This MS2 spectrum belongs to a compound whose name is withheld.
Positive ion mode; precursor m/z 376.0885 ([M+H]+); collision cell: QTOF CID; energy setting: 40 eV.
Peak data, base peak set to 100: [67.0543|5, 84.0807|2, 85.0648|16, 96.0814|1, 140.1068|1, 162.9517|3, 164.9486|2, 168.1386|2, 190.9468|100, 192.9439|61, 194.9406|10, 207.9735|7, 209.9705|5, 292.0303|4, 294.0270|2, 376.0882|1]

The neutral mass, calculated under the [M+H]+ assumption, is 376.0885 - 1.0073 = 375.0812 Da.
Candidate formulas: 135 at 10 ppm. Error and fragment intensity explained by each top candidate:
C13H21ClF2NO5P -0.5 ppm, 97%
C17H20Cl2FNO3 +2.1 ppm, 99%
C16H20ClFNO4P +2.6 ppm, 99%
Rather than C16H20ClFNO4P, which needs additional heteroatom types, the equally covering C17H20Cl2FNO3 is selected (+2.1 ppm, RDBE 7).
Fragments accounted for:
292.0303 C12H13Cl2FNO2+, loss of C5H8O
207.9735 C7H5Cl2FNO+, loss of C10H16O2
190.9468 C7H2Cl2FO+, loss of C10H19NO2
85.0648 C5H9O+, loss of C12H12Cl2FNO2
67.0543 C5H7+, loss of C12H14Cl2FNO3
Best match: O1CCCC1CN(CC1CCCO1)C(=O)c1cc(F)c(Cl)cc1Cl [C17H20Cl2FNO3]
